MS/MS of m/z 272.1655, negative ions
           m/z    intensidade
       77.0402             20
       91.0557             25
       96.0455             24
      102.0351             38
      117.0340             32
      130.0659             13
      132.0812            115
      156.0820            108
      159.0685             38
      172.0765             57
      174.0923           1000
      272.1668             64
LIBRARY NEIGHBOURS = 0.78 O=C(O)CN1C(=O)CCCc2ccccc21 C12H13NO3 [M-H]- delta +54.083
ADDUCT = [M-H]-
NEUTRAL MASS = 273.1729
CANDIDATE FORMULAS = C17H23NO2 (-0.4 ppm), C7H21F2N7O2 (+1.1 ppm), C10H20FN7O (+5.3 ppm); 9 CHNOPSFCl formulas within 10 ppm
FORMULA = C17H23NO2
GROUPS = amide, alcohol, benzene ring
SMILES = O=C(CC1(O)CCCCC1)NC1(c2ccccc2)CC1
NAME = 2-(1-hydroxycyclohexyl)-N-(1-phenylcyclopropyl)acetamide
INSTRUMENT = Bruker timsTOF Pro 2
COLLISION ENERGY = stepped 20/40/60 eV
CCS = 169.4
